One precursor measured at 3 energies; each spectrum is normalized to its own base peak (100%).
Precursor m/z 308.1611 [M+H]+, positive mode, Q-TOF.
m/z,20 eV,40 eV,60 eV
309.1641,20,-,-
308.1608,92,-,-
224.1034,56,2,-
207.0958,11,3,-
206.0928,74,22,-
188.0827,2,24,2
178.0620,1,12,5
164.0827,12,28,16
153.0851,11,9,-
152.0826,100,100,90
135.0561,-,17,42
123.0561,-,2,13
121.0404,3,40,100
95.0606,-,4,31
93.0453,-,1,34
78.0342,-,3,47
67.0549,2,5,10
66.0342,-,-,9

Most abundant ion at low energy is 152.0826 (C7H10N3O+); at high energy it is 121.0404 (C6H5N2O+).
Formula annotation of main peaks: 224.1034 C10H14N3O3+; 206.0928 C10H12N3O2+; 188.0827 C10H10N3O+; 178.0620 C8H8N3O2+; 164.0827 C8H10N3O+; 152.0826 C7H10N3O+; 135.0561 C7H7N2O+; 123.0561 C6H7N2O+
Proposed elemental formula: C15H21N3O4
SMILES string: CNC(=O)c1ccc(NC(=O)CCOC2CCOCC2)nc1
Compound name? N-methyl-6-[3-(oxan-4-yloxy)propanamido]pyridine-3-carboxamide
